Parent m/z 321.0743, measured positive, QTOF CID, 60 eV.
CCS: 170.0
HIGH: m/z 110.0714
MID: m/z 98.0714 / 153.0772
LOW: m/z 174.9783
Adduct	[M+H]+
Candidate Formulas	C10H11F3N6OS (+1.0 ppm), C8H16F3N4O2PS (-4.2 ppm), C12H12ClF3N4O (+5.8 ppm), C10H6F2N10O (-7.5 ppm); 87 CHNOPSFCl formulas within 10 ppm
Formula	C10H11F3N6OS
Precursor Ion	C10H12F3N6OS+
Groups	urea; thiazole; trifluoromethyl
Name	3-[(4,5-dimethyl-4H-1,2,4-triazol-3-yl)methyl]-1-[4-(trifluoromethyl)-1,3-thiazol-2-yl]urea
Smiles	n1(C)c(C)nnc1CNC(=O)Nc1nc(C(F)(F)F)cs1
